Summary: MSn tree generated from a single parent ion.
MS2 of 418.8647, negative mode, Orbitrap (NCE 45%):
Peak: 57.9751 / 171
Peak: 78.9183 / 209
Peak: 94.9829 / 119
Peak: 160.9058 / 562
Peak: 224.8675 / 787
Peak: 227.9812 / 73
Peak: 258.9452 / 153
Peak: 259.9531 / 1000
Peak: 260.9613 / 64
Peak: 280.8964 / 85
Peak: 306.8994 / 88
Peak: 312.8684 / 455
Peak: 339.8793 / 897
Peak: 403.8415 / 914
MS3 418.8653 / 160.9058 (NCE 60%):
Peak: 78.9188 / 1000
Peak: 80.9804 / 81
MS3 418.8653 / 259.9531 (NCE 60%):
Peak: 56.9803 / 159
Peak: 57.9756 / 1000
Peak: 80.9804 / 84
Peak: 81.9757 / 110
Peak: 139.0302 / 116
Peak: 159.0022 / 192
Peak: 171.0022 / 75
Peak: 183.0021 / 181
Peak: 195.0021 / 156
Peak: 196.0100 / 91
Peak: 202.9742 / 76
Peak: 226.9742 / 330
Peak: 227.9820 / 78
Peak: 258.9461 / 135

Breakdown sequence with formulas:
C12H8BrN2O2S4-, minus C8H6N2O2S3 gives C4H2BrS-
C12H8BrN2O2S4-, minus CH4BrO2S gives C11H4N2S3-
adduct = [M-H]-
formula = C12H9BrN2O2S4
smiles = CSc1nc2ccc(NS(=O)(=O)c3ccc(Br)s3)cc2s1
name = Cyto6H6
